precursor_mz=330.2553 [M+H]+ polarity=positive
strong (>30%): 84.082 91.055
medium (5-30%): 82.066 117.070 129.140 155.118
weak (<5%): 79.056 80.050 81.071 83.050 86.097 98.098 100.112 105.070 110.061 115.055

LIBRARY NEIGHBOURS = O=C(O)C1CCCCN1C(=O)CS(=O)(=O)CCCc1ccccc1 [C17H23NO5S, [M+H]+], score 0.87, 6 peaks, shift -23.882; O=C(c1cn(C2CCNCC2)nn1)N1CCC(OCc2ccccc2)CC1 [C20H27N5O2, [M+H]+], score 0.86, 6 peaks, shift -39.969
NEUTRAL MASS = 329.2467
FORMULA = C20H31N3O
FRAGMENTS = 155.118 C8H15N2O+, 117.070 C9H9+, 91.055 C7H7+, 84.082 C5H10N+, 82.066 C5H8N+
GROUPS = tertiary amine; urea; benzene ring; pyrrolidine
SMILES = CN(C)CC1CCN(C(=O)NC2CCCC2Cc2ccccc2)C1
INSTRUMENT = Bruker timsTOF Pro 2
COLLISION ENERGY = 60 eV
